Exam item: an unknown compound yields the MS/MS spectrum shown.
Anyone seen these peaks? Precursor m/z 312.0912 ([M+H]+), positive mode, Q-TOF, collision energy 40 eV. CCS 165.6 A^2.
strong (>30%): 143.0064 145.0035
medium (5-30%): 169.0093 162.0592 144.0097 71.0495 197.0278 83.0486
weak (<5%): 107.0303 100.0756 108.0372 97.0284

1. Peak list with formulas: 197.0278 C9H7ClFN2+, 162.0592 C9H7FN2+, 143.0064 C7H5ClF+, 83.0486 C5H7O+, 71.0495 C4H7O+
2. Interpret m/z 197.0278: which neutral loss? C5H9NO2
3. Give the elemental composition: C14H15ClFN3O2
4. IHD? 8
5. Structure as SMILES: NCC1CCOC1c1nc(Cc2c(F)cccc2Cl)no1
